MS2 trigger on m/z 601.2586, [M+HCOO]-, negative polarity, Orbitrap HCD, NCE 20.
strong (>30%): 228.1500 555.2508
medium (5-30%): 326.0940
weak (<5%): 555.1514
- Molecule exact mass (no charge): 556.2598
- Which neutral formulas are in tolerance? C28H42F2N2O3S2 (-0.2 ppm), C31H33FN6O3 (+1.0 ppm), C22H44F4N2O5S2 (-4.3 ppm); 196 CHNOPSFCl formulas within 5 ppm
- Top-ranked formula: C31H33FN6O3
- Give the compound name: Pexmetinib
- 2D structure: Cc1ccc(-n2nc(C(C)(C)C)cc2NC(=O)NCc2cc(F)ccc2Oc2ccc3c(cnn3CCO)c2)cc1
